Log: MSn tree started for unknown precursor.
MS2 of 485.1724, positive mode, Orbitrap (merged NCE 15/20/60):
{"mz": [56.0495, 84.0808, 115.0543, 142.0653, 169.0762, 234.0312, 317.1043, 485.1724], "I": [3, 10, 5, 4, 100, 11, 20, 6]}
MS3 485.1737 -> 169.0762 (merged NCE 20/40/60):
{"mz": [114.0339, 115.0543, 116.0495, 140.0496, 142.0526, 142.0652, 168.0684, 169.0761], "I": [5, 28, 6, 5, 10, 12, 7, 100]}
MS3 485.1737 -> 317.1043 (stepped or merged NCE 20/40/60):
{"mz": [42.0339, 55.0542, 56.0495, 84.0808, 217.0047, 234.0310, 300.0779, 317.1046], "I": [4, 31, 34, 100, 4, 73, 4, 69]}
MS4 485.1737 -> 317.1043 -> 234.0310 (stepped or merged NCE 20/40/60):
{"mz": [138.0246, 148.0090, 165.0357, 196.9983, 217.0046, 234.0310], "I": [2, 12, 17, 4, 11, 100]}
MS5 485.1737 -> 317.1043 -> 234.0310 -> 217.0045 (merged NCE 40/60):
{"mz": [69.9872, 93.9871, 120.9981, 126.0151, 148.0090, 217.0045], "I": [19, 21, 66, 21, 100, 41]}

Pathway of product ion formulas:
C24H24F3N6S+ -(C13H15F3N4S)-> C11H9N2+
C24H24F3N6S+ -(C11H8N2)-> C13H16F3N4S+ -(C5H9N)-> C8H7F3N3S+ -(H3N)-> C8H4F3N2S+
Anyone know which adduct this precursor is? [M+H]+
What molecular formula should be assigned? C24H23F3N6S
Structure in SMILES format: Cc1c(CN2CCC(Nc3ncnc4sc(CC(F)(F)F)cc34)CC2)ccc2[nH]c(C#N)cc12
